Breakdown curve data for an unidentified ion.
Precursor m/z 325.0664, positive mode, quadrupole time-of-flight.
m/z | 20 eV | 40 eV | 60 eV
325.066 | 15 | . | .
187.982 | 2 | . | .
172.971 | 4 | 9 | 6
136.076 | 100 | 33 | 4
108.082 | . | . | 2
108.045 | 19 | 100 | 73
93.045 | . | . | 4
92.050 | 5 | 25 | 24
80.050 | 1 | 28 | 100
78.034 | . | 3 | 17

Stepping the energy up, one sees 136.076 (C8H10NO+) lose its lead to 80.050 (C5H6N+).
1. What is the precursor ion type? [M+H]+
2. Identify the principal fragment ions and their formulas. 136.076 C8H10NO+; 108.045 C6H6NO+; 92.050 C6H6N+; 80.050 C5H6N+; 78.034 C5H4N+
3. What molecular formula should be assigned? C13H17BrN4O
4. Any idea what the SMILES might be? c1c(Br)c(CNCc2cccnc2OCC)nn1C
